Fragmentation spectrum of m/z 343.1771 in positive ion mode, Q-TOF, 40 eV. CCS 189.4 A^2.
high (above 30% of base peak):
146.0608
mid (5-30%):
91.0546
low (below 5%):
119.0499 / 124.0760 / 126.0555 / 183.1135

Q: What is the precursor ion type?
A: [M+H]+
Q: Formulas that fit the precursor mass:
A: C17H30Cl2F2 (+1.6 ppm), C18H22N4O3 (+1.8 ppm), C10H26N6O5S (+3.8 ppm), C18H22F4N2 (-6.1 ppm), C12H27ClN4O5 (+8.3 ppm); 48 CHNOPSFCl formulas within 10 ppm
Q: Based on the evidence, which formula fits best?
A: C18H22N4O3
Q: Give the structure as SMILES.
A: CNC(=O)C1CC(=O)N(C2CN(Cc3ccc(OC)c(C#N)c3)C2)C1
